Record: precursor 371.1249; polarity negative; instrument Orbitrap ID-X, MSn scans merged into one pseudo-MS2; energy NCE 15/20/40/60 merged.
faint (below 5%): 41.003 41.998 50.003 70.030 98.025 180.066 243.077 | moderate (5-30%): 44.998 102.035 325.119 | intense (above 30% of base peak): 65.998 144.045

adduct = [M+HCOO]-
formula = C18H18N2O4
smiles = CC(O)(CNC(=O)c1cc(-c2ccccc2)on1)Cc1ccco1
